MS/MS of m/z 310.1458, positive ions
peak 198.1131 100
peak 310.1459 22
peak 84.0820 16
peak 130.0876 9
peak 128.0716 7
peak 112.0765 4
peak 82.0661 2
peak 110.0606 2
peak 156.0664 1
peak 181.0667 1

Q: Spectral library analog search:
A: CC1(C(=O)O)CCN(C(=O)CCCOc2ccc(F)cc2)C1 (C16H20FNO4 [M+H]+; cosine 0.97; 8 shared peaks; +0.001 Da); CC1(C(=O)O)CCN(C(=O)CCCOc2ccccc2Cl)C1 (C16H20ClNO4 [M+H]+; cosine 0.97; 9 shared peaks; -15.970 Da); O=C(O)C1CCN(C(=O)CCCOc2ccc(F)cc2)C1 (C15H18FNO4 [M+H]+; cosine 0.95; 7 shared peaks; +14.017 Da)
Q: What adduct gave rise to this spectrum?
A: [M+H]+
Q: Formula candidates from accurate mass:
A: C9H20FN7O2S (+0.7 ppm), C17H16FN5 (-1.5 ppm), C16H20FNO4 (+2.9 ppm), C7H19F4N7S (+8.6 ppm), C14H20ClN5O (+9.3 ppm); 29 CHNOPSFCl formulas within 10 ppm
Q: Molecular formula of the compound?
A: C16H20FNO4
Q: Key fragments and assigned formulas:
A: 130.0876 C6H12NO2+, 128.0716 C6H10NO2+, 112.0765 C6H10NO+, 84.0820 C5H10N+
Q: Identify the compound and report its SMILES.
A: CC1(C(=O)O)CCN(C(=O)CCCOc2cccc(F)c2)C1
Q: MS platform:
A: Bruker timsTOF Pro 2
Q: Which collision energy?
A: 20/40/60 eV combined
Q: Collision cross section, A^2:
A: 174.0
